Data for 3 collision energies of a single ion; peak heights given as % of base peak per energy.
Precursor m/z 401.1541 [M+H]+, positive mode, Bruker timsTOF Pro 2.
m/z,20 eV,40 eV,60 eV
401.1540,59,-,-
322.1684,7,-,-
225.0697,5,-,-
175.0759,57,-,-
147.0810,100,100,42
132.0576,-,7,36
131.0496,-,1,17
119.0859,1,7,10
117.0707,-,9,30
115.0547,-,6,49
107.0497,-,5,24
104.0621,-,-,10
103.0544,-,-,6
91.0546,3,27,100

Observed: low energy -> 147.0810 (C10H11O+) base peak; high energy -> 91.0546 (C7H7+) base peak.
{"fragments": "175.0759 C11H11O2+; 147.0810 C10H11O+; 132.0576 C9H8O+; 131.0496 C9H7O+; 119.0859 C9H11+; 117.0707 C9H9+; 115.0547 C9H7+; 107.0497 C7H7O+", "formula": "C21H24N2O4S", "smiles": "C1CC1(C(=O)N1CCN(S(C)(=O)=O)c2ccccc2C1)c1cccc(OC)c1"}
